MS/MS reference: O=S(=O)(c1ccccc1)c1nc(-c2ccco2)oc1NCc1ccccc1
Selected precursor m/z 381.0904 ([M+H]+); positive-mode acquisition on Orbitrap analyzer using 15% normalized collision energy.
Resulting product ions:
M/Z       RA (%)    assignment
255.076   2
240.089   93        C14H12N2O2+
239.082   11        C14H11N2O2+
200.070   3
125.005   100       C6H5OS+
95.012    5
91.054    16        C7H7+
